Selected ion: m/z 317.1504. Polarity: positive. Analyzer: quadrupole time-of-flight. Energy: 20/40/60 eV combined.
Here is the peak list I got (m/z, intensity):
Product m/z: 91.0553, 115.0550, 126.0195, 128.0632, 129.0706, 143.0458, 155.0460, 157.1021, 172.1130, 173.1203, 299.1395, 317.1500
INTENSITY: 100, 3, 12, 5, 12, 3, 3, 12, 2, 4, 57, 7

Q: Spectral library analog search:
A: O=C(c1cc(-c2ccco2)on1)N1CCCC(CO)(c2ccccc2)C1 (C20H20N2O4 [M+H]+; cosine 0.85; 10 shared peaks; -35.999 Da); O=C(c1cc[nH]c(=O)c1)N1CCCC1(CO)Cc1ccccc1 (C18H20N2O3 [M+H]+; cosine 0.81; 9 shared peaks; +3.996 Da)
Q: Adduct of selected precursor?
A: [M+H]+
Q: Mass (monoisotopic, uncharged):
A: 316.1423
Q: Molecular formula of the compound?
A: C17H20N2O4
Q: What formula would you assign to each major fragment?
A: 299.1395 C17H19N2O3+, 126.0195 C5H4NO3+, 91.0553 C7H7+
Q: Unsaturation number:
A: 9
Q: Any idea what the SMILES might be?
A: COc1cc(C(=O)N2CCCC(CO)(c3ccccc3)C2)on1
